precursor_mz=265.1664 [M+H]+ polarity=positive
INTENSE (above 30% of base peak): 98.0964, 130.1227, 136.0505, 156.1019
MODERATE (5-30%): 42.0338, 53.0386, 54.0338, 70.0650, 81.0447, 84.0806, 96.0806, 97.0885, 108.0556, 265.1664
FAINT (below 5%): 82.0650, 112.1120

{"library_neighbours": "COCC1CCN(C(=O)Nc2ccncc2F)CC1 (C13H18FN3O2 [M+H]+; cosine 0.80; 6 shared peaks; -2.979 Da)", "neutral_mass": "264.1586", "candidate_formulas": "C13H20N4O2 (+1.9 ppm), C10H21FN4O3 (-2.4 ppm), C13H28OS2 (+3.7 ppm), C11H25N2O3P (-4.4 ppm)", "formula": "C13H20N4O2", "smiles": "C(=O)(Nc1ccnnc1C)N1CCCC(C)(OC)C1", "instrument": "Orbitrap ID-X, MSn scans merged into one pseudo-MS2", "collision_energy": "stepped or merged NCE 20/30/40/60"}
